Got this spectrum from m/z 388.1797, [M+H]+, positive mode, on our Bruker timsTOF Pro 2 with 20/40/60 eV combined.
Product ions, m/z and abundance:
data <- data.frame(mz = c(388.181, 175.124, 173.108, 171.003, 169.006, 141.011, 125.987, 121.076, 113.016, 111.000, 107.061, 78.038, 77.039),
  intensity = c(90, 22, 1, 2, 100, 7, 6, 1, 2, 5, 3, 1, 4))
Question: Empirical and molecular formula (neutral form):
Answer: C21H26ClN3O2
Question: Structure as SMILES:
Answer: CCN(CC1CCN(c2ccccn2)CC1)C(=O)c1ccc(OC)c(Cl)c1
Question: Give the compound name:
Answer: 3-chloro-N-ethyl-4-methoxy-N-{[1-(pyridin-2-yl)piperidin-4-yl]methyl}benzamide
